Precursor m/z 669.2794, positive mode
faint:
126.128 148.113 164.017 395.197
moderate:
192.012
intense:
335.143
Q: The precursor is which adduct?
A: [2M+H]+
Q: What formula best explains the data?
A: C17H22N2O3S
Q: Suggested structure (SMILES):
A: CCCC1(CO)CCN(C(=O)c2coc(-c3csc(C)n3)c2)C1
Q: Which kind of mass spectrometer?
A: Bruker timsTOF Pro 2
Q: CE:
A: stepped 20/40/60 eV
Q: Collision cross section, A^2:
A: 258.9
